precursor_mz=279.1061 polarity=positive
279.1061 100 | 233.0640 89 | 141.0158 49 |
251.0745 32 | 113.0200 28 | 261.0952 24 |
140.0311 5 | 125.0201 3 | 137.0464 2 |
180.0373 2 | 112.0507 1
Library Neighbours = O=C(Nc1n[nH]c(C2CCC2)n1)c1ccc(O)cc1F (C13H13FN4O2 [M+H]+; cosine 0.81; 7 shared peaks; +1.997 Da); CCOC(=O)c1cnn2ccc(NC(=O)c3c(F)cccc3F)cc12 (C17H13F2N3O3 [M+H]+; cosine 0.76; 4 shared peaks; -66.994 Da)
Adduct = [M+H]+
Formula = C13H12F2N4O
Smiles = O=C(Nc1n[nH]c(C2CCC2)n1)c1cc(F)ccc1F
Instrument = Bruker timsTOF Pro 2
Collision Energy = stepped 20/40/60 eV
